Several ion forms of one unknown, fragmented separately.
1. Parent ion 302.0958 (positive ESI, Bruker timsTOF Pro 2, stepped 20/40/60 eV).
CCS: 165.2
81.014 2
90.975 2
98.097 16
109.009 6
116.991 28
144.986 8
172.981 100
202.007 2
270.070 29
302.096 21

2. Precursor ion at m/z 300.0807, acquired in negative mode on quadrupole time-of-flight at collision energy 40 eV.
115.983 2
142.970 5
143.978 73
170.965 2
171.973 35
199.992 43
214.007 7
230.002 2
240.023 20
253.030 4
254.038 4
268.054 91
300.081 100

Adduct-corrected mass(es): 301.0885 from 302.0958 as [M+H]+, 301.0880 from 300.0807 as [M-H]-.
FORMULA: C14H17ClFNO3
FRAGMENTS: from the [M+H]+ precursor, 270.070 C13H14ClFNO2+; 172.981 C7H3ClFO2+; 144.986 C6H3ClFO+; 116.991 C5H3ClF+; 98.097 C6H12N+
SMILES: COC1CN(C(=O)c2cc(F)c(O)c(Cl)c2)CCC1C
